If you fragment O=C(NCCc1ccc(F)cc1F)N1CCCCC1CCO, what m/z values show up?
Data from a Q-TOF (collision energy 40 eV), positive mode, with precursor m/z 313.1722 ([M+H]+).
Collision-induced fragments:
71.049 8 C4H7O+
84.081 11 C5H10N+
95.086 25 C7H11+
112.113 19 C7H14N+
113.096 7 C7H13O+
128.071 6 C6H10NO2+
130.123 100 C7H16NO+
141.051 6 C8H7F2+
Ion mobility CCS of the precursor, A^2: 168.1
